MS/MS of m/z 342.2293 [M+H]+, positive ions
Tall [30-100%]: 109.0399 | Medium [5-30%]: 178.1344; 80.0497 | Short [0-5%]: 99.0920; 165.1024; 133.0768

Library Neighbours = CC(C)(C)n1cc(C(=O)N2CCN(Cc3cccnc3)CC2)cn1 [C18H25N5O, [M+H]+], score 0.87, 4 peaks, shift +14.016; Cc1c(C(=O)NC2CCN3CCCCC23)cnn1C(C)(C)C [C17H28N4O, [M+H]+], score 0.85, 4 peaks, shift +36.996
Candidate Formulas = C19H27N5O (+1.4 ppm), C17H32N3O2P (-3.5 ppm), C19H32FNOS (+9.3 ppm); 19 CHNOPSFCl formulas within 10 ppm
Formula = C19H27N5O
Smiles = Cc1c(C(=O)N2CCN(Cc3ccncc3)CC2)cnn1C(C)(C)C
Instrument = Bruker timsTOF Pro 2
Collision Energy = 40 eV
Ccs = 201.5
